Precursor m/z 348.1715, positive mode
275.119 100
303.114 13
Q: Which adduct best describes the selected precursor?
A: [M+H]+
Q: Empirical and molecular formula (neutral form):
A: C21H21N3O2
Q: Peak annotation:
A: 303.114 C19H15N2O2+; 275.119 C18H15N2O+
Q: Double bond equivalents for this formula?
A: 13
Q: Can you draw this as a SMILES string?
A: CN(C)C(=O)C(Cc1ccccc1)NC(=O)c1nccc2ccccc12
Q: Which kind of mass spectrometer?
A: Bruker timsTOF Pro 2
Q: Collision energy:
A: 20 eV
Q: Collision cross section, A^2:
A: 181.5
